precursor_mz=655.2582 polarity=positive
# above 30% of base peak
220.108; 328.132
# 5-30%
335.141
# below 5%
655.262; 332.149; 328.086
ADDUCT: [2M+H]+
FORMULA: C14H21N3O4S
FRAGMENTS: 328.132 C14H22N3O4S+, 220.108 C11H14N3O2+
SMILES: CC(Nc1ccc(CS(=O)(=O)C(C)C)cc1)C(=O)NC(N)=O
NAME: [2-({4-[(propane-2-sulfonyl)methyl]phenyl}amino)propanoyl]urea
INSTRUMENT: Bruker timsTOF Pro 2
COLLISION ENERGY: 20 eV
CCS: 239.0
